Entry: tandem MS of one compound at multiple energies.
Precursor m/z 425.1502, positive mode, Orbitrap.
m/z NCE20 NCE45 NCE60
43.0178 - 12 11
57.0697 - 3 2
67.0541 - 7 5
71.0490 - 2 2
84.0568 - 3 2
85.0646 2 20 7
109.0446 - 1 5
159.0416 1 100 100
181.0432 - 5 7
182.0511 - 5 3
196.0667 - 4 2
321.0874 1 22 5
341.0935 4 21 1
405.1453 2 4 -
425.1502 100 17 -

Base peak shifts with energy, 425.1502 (C21H24F3N2O2S+) first, then 159.0416 (C8H6F3+) at the top of the ramp.
In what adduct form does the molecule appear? [M+H]+. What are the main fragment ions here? 341.0935 C16H16F3N2OS+, 159.0416 C8H6F3+, 85.0646 C5H9O+, 43.0178 C2H3O+. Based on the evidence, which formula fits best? C21H23F3N2O2S. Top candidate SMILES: O=c1nc(SCc2ccc(C(F)(F)F)cc2)c2c(n1CC1CCCO1)CCCC2.
